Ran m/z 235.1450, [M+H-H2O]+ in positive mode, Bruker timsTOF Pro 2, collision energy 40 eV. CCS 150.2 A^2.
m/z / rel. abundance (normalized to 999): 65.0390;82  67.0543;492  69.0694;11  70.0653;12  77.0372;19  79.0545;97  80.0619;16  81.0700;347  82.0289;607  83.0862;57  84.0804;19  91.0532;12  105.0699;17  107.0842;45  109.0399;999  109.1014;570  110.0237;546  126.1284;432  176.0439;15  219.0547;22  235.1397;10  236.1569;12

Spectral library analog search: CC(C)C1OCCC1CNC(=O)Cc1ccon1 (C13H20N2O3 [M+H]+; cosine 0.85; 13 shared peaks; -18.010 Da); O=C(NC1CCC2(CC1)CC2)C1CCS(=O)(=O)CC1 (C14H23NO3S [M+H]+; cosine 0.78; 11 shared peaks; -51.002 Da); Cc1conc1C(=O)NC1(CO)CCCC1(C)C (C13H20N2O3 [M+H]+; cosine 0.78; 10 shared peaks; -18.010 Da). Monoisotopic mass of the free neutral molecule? 252.1474. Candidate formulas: C13H20N2O3 (+3.6 ppm), C11H17FN6 (-6.3 ppm), C8H21ClN6O (+6.9 ppm), C13H20F4 (-7.2 ppm), C7H21N6O2P (+7.6 ppm); 10 CHNOPSFCl formulas within 10 ppm. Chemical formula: C13H20N2O3. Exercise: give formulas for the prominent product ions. 110.0237 C5H4NO2+, 109.1014 C8H13+, 109.0399 C5H5N2O+, 82.0289 C4H4NO+, 67.0543 C5H7+. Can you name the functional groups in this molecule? amide; alcohol. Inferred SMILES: C1CCCCC(CO)C1NC(=O)Cc1ccon1.
